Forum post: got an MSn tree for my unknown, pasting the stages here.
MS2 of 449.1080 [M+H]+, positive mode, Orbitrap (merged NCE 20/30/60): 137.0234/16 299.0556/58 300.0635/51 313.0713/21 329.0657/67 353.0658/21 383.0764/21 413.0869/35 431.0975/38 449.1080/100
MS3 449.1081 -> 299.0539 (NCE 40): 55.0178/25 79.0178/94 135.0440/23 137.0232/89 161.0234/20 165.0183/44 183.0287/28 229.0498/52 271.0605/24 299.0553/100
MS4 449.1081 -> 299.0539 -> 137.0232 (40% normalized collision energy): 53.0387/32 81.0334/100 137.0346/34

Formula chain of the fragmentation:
C21H21O11+ -(C5H10O5)-> C16H11O6+
{"formula": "C21H20O11", "np_class": "Shikimates and Phenylpropanoids; Flavonoids", "smiles": "O=c1cc(-c2ccc(O)c(O)c2)oc2c(C3OC(CO)C(O)C(O)C3O)c(O)cc(O)c12", "name": "Orientin", "reported_from": "Passiflora incarnata, Vitex polygama and others"}
